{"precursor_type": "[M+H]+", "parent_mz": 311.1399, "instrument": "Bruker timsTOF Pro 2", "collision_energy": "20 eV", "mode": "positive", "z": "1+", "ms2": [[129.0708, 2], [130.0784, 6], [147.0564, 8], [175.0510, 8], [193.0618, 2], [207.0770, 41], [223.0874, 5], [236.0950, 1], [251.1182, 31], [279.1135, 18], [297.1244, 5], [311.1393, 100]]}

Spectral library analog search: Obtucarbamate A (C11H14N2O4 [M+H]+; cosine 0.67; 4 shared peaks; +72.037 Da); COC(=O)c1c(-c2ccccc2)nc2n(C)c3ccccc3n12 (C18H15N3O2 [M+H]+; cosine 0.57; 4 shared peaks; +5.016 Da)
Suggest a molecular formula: C18H18N2O3
Which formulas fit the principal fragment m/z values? 297.1244 C17H17N2O3+; 279.1135 C17H15N2O2+; 251.1182 C16H15N2O+; 223.0874 C14H11N2O+; 207.0770 C10H11N2O3+; 175.0510 C9H7N2O2+; 147.0564 C8H7N2O+; 130.0784 C10H10+
Top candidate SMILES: c1cc(C(=O)OC)ncc1C(=O)NC1CCC1c1ccccc1
